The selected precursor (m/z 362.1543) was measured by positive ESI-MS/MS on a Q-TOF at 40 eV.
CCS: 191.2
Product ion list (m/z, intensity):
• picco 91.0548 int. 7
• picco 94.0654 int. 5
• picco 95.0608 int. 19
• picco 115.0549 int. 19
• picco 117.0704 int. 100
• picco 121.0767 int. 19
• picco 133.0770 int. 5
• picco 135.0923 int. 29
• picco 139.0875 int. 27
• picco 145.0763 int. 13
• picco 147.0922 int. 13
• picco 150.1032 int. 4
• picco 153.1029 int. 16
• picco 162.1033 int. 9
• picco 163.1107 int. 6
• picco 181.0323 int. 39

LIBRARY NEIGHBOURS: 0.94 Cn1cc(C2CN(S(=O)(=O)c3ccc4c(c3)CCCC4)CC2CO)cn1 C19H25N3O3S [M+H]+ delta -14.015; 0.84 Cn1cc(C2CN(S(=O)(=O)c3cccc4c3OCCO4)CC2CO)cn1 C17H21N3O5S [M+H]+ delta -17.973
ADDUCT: [M+H]+
CANDIDATE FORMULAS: C18H23N3O3S (+2.8 ppm), C9H22F2N7O4P (+8.7 ppm), C18H20FN3O4 (+9.0 ppm); 77 CHNOPSFCl formulas within 10 ppm
FORMULA: C18H23N3O3S
DIAGNOSTIC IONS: 91.0548 = benzyl/tropylium
SMILES: C1C(CO)C(c2cnn(C)c2)CN1S(=O)(=O)c1ccc2c(c1)CCC2
